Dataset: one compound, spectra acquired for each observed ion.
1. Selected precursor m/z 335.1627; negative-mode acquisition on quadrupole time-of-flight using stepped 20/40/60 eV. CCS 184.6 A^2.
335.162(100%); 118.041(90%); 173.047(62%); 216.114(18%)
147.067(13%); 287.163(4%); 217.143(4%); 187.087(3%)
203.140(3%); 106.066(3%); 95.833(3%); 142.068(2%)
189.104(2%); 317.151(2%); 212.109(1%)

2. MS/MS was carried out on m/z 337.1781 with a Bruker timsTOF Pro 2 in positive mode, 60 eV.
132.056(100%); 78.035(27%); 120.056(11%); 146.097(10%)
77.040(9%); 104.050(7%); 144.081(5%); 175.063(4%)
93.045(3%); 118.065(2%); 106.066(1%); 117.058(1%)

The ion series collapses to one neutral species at 336.1700 from 335.1627 as [M-H]-; 336.1708 from 337.1781 as [M+H]+.
{"formula": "C18H20N6O", "fragments": "from the [M+H]+ precursor, 146.097 C10H12N+, 132.056 C7H6N3+, 120.056 C6H6N3+, 78.035 C5H4N+, 77.040 C6H5+", "smiles": "O=C(NCc1nnc2ccccn12)NC1CCN(c2ccccc2)C1"}
